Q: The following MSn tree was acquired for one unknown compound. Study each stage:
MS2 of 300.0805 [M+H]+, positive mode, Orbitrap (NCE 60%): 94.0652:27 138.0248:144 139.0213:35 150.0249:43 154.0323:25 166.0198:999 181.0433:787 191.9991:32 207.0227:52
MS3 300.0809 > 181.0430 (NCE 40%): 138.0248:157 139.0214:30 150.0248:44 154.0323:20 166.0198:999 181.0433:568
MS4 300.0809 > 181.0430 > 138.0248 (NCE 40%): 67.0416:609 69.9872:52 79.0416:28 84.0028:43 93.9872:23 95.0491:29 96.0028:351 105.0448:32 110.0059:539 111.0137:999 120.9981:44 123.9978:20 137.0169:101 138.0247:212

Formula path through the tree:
C15H14N3O2S+ -(C7H5NO)-> C8H9N2OS+ -(C2H3O)-> C6H6N2S+
{"formula": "C15H13N3O2S", "smiles": "COc1ccc2nc(NC(=O)Nc3ccccc3)sc2c1", "name": "Frentizole"}
